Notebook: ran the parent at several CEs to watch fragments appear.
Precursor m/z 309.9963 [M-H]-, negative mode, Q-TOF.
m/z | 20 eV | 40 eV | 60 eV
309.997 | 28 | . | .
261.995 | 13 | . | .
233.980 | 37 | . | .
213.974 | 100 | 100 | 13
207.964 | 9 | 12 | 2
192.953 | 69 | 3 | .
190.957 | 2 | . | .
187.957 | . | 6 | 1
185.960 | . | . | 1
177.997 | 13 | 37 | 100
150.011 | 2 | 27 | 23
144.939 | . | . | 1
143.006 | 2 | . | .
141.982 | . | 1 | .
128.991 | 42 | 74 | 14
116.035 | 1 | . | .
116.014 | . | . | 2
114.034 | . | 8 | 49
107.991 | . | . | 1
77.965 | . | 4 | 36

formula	C10H11ClFNO5S
smiles	COCC(NS(=O)(=O)c1cccc(Cl)c1F)C(=O)O
name	2-(3-chloro-2-fluorobenzenesulfonamido)-3-methoxypropanoic acid
